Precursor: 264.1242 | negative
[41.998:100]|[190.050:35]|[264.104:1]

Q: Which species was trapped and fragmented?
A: [M-H]-
Q: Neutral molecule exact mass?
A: 265.1314
Q: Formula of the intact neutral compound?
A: C14H19NO4
Q: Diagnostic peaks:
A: 41.998 = cyanate
Q: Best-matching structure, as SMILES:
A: CC(C)(C)OC(=O)NC(CC(=O)O)c1ccccc1
Q: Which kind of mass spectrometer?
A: Orbitrap ID-X
Q: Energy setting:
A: NCE 20
